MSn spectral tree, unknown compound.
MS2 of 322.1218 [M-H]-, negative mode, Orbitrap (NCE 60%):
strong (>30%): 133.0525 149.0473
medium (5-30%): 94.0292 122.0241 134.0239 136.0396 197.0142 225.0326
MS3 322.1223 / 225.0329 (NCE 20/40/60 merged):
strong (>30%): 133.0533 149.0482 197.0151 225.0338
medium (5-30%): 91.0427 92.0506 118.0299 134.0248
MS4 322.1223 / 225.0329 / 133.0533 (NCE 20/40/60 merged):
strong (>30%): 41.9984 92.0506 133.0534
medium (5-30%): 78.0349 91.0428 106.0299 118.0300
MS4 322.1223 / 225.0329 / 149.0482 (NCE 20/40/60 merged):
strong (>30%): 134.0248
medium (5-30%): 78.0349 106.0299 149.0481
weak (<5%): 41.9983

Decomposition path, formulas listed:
C15H20N3O3S-, minus C6H11N gives C9H9N2O3S-, minus CH2NO2S gives C8H7NO-
{"formula": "C15H21N3O3S", "smiles": "CC(=O)Nc1ccc(S(=O)(=O)N2CC(N3CCCC3)C2)cc1"}
